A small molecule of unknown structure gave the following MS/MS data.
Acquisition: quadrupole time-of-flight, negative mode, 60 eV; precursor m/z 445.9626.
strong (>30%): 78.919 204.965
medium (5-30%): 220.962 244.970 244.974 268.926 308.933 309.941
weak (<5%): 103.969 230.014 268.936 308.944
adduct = [M-H]-
neutral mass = 446.9689
diagnostic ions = 78.919 = bromide
formula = C18H11BrFN3O3S
rdbe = 14
smiles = O=S(=O)(Nc1nnc(-c2ccc(F)cc2)o1)c1ccc2cc(Br)ccc2c1
